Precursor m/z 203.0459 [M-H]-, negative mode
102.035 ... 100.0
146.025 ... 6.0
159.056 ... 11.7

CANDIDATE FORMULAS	C10H8N2O3 (-1.5 ppm), C5H9ClN6O (+2.6 ppm), C5H8F4N2O2 (+4.8 ppm); 6 CHNOPSFCl formulas within 5 ppm
FORMULA	C10H8N2O3
FRAGMENTS	159.056 C9H7N2O-
NEUTRAL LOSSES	CO2 (carbon dioxide) to 159.056
SMILES	c1ccc2c(C(=O)O)nn(C)c(=O)c2c1
INSTRUMENT	Orbitrap ID-X
COLLISION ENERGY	NCE 20%
